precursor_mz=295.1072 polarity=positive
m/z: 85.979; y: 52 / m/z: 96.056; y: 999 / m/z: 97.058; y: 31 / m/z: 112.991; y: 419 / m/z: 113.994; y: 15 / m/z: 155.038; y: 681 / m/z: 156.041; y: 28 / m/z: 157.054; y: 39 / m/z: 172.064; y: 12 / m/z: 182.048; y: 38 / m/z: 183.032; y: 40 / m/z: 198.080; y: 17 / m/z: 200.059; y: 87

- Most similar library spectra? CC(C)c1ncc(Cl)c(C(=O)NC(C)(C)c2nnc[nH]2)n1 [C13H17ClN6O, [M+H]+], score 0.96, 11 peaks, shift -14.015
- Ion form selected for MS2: [M+H]+
- Exact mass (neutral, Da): 294.0996
- Elemental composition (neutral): C12H15ClN6O
- Putative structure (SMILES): CC(C)c1ncc(Cl)c(C(=O)NC(C)c2nc[nH]n2)n1
- Instrument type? Bruker timsTOF Pro 2
- Which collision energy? 40 eV
- Collision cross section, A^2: 171.9
